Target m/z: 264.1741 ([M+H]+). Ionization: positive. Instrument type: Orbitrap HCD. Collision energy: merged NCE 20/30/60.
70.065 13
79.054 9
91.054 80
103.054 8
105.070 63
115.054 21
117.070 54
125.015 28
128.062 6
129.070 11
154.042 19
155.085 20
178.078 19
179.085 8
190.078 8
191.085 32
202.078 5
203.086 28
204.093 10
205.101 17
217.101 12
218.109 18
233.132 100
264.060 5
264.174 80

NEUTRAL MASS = 263.1674
FORMULA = C19H21N
DIAGNOSTIC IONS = 91.054 = benzyl/tropylium
CLASS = Dibenzocycloheptenes
SMILES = C(C=C1c2ccccc2CCc2ccccc21)CNC
NAME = nortriptyline
